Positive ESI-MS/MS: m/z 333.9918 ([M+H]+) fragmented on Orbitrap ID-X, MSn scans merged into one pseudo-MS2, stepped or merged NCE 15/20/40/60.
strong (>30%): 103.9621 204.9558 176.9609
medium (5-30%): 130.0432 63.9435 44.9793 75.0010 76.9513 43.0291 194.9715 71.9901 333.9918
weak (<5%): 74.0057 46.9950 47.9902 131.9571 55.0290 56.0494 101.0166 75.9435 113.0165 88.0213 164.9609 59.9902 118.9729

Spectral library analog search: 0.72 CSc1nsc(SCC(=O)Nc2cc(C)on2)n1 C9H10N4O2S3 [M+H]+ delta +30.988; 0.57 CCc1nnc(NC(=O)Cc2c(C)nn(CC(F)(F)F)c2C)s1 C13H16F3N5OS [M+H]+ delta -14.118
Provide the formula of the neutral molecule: C9H11N5OS4
Moieties: amide, thioether
Proposed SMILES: CCc1nnc(NC(=O)CSc2nc(SC)ns2)s1
